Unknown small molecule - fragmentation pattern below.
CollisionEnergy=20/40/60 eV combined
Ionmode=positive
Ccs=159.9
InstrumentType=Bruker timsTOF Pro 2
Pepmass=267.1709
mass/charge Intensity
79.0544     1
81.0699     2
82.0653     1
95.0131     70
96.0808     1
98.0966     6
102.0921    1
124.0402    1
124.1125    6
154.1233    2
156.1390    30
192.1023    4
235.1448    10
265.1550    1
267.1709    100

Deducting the [M+H]+ adduct from the precursor gives 267.1709 - 1.0073 = 266.1636 Da.
Mass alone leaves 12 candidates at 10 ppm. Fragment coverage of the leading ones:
C11H23FN2O4 -2.1 ppm, 27%
C14H22N2O3 +2.2 ppm, 99%
C9H23ClN6O +5.4 ppm, 90%
C8H23N6O2P +6.1 ppm, 17%
The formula C14H22N2O3 best accounts for the observed fragments, at +2.2 ppm and RDBE 5.
Interpretation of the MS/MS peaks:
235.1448 C13H19N2O2+, loss of methanol (CH4O)
192.1023 C11H14NO2+, loss of C3H9NO
156.1390 C9H18NO+, loss of C5H5NO2
124.1125 C8H14N+, loss of C6H9NO3
98.0966 C6H12N+, loss of C8H11NO3
95.0131 C5H3O2+, loss of C9H20N2O
Substructures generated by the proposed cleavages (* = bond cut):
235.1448 *CCN1CCC(CNC(=O)c2ccoc2)CC1
192.1023 *CCC(CC*)CNC(=O)c1ccoc1
156.1390 *CC1CCN(CCOC)CC1
124.1125 *CCN1CCC(C*)CC1
Best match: COCCN1CCC(CNC(=O)c2ccoc2)CC1 [C14H22N2O3]
